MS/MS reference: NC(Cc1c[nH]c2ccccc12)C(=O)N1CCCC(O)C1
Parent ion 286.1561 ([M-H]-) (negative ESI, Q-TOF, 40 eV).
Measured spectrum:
HIGH (30-100%): 87.0571 [C3H7N2O-]. MID (5-30%): 130.0673 [C9H8N-] / 137.0743 [C7H9N2O-]. LOW (0-5%): 121.0758 / 139.0862.
CCS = 162.7
